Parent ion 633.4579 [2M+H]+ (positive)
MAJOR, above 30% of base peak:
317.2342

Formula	C18H28N4O
Precursor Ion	C36H57N8O2+
Instrument	Bruker timsTOF Pro 2
Collision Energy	20 eV
Ccs	246.1
